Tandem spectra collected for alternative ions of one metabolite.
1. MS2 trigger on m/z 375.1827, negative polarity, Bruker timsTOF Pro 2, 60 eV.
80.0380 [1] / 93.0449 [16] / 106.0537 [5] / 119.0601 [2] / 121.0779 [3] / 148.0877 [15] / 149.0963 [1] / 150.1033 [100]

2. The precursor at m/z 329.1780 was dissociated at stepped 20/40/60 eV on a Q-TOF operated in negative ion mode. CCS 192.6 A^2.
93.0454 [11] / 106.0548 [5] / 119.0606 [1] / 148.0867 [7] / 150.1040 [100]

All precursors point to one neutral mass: 330.1845 from 375.1827 as [M+HCOO]-, 330.1853 from 329.1780 as [M-H]-.
Formula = C18H23FN4O
Fragments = from the [M-H]- precursor, 150.1040 C8H12N3-; 148.0867 C8H10N3-; 93.0454 C5H5N2-
Smiles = c1(C(C)NC(=O)N2CCC(c3c[nH]cn3)CC2)ccc(C)c(F)c1
